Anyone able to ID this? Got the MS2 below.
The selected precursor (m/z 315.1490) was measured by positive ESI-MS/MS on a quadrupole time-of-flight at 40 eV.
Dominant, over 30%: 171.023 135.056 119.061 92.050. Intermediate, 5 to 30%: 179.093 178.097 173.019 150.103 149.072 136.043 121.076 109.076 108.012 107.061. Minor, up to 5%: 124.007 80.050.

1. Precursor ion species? [M+H]+
2. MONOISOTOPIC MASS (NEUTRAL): 314.1413
3. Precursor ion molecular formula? C13H23N4O3S+
4. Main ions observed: 171.023 C6H7N2O2S+; 135.056 C7H7N2O+; 119.061 C7H7N2+; 107.061 C6H7N2+; 92.050 C6H6N+
5. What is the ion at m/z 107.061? C6H7N2+
6. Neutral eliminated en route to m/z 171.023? C7H16N2O
7. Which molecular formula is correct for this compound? C13H22N4O3S
8. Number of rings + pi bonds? 5
9. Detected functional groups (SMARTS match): amide, sulfonamide, pyridine
10. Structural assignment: CCN(CC)S(=O)(=O)N(C)CC(=O)Nc1ccc(C)cn1
